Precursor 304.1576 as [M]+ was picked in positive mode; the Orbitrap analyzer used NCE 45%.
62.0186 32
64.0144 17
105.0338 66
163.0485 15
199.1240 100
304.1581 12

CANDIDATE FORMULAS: C7H19F3N8O2 (-0.5 ppm), C12H22ClFN6 (+1.0 ppm), C20H20N2O (+1.9 ppm), C19H25ClO (-4.1 ppm); 14 CHNOPSFCl formulas within 5 ppm
FORMULA: C20H20N2O
FRAGMENTS: 199.1240 C13H15N2+, 105.0338 C7H5O+
DIAGNOSTIC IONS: 105.0338 = benzoyl
GROUPS: amide, benzene ring, indole
SMILES: Cc1c(C)n2c3c(cc(NC(=O)c4ccccc4)cc13)CCC2
